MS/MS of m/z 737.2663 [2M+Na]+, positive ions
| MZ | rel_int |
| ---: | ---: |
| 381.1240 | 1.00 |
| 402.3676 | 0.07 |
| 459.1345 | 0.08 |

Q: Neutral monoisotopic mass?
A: 357.1372
Q: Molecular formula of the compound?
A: C16H19N7OS
Q: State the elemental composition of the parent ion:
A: C32H38N14NaO2S2+
Q: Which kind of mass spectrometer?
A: Bruker timsTOF Pro 2
Q: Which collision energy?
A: stepped 20/40/60 eV
Q: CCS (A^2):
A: 261.8
